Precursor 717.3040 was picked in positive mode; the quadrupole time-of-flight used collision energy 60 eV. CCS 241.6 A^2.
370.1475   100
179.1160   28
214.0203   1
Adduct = [2M+Na]+
Formula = C14H20F3N5O2
Smiles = CC(C)CC1C(=O)NCCN1C(=O)Nc1ccn(CC(F)(F)F)n1
